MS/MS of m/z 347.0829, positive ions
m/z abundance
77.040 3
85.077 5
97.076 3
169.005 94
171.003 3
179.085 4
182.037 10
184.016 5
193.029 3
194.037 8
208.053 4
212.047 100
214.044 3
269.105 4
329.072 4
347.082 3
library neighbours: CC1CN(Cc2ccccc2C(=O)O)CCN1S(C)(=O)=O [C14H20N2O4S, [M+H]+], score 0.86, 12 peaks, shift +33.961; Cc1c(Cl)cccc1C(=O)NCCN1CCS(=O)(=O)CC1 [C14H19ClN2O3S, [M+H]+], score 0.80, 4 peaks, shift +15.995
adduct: [M+H]+
candidate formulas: C14H19ClN2O4S (+0.6 ppm), C7H15F5N4O4S (+6.4 ppm), C8H17F2N6O3PS (-9.3 ppm); 114 CHNOPSFCl formulas within 10 ppm
formula: C14H19ClN2O4S
precursor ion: C14H20ClN2O4S+
fragments: 269.105 C13H18ClN2O2+; 212.047 C10H11ClNO2+; 208.053 C11H11ClNO+; 194.037 C10H9ClNO+; 184.016 C8H7ClNO2+; 182.037 C9H9ClNO+; 179.085 C6H15N2O2S+; 169.005 C8H6ClO2+
diagnostic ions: 77.040 = phenyl
smiles: CC1CN(Cc2c(Cl)cccc2C(=O)O)CCN1S(C)(=O)=O
instrument: Bruker timsTOF Pro 2
collision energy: 40 eV
ccs: 172.8
